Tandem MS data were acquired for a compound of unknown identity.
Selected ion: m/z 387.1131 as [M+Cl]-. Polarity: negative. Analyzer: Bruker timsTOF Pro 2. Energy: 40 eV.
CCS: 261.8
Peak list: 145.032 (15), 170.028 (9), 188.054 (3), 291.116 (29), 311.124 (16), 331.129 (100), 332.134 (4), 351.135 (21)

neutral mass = 352.1432
precursor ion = C15H23ClF3N2O2S-
fragments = 351.135 C15H22F3N2O2S-, 331.129 C15H21F2N2O2S-, 311.124 C15H20FN2O2S-
neutral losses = ClH (hydrogen chloride) to 351.135
formula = C15H23F3N2O2S
rdbe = 4
groups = nitrile; sulfonamide; trifluoromethyl
smiles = N#CC1(CS(=O)(=O)NC2CCCCC2CC(F)(F)F)CCCC1
